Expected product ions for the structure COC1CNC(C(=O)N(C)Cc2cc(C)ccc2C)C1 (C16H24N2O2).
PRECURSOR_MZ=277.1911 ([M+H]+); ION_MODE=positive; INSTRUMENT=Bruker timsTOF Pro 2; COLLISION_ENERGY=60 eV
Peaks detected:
MAJOR (over 30%) | 91.055	119.086
MODERATE (5 to 30%) | 68.050	77.039	79.054	93.070	100.076	103.055	104.062	115.055	117.070
